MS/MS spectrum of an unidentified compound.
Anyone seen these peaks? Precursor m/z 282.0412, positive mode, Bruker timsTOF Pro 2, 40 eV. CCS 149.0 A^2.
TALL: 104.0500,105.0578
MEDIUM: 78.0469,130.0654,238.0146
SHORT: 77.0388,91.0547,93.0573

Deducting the [M+H]+ adduct from the precursor gives 282.0412 - 1.0073 = 281.0339 Da.
Taking C10H10F3NO3S from the 42 candidates at 10 ppm (+2.0 ppm error, RDBE 5).
What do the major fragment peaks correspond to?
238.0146 C8H7F3NO2S+, loss of C2H4O
130.0654 C9H8N+, loss of CH3F3O3S
105.0578 C7H7N+, loss of C3H4F3O3S
104.0500 C7H6N+, loss of C3H5F3O3S
78.0469 C6H6+, loss of C4H5F3NO3S
Substructures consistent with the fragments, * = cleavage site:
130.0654 *c1ccccc1N1CC(*)C1
78.0469 *c1ccccc1*
Assigned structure O=S(=O)(c1ccccc1N1CC(O)C1)C(F)(F)F; molecular formula C10H10F3NO3S.
